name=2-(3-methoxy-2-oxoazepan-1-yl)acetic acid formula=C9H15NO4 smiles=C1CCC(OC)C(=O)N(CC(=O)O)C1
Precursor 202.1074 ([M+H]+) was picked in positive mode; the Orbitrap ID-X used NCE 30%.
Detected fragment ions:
44.0496 4 C2H6N+
96.0812 13 C6H10N+
98.0969 4 C6H12N+
114.0555 5 C5H8NO2+
114.0919 8 C6H12NO+
124.0763 3 C7H10NO+
128.1076 7 C7H14NO+
142.0870 100 C7H12NO2+
